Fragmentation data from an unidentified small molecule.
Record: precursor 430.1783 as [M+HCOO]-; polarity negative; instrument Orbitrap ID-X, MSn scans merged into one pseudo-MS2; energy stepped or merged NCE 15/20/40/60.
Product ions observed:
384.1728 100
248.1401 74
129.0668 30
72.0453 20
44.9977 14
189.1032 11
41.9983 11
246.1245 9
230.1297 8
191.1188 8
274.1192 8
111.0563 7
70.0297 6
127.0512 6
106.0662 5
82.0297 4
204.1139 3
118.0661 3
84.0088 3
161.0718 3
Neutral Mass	385.1802
Precursor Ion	C22H25FN3O5-
Fragments	384.1728 C21H23FN3O3-; 248.1401 C13H18N3O2-; 189.1032 C11H13N2O-; 129.0668 C5H9N2O2-; 72.0453 C3H6NO-
Neutral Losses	CH2O2 (formic acid from the adduct) to 384.1728
Diagnostic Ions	41.9983 = cyanate
Formula	C21H24FN3O3
Rdbe	11
Groups	amide, alcohol, benzene ring, pyridine, pyrrolidine, aryl fluoride
Smiles	CCc1cnccc1CNC(=O)C1CC(O)CN1C(=O)Cc1ccccc1F
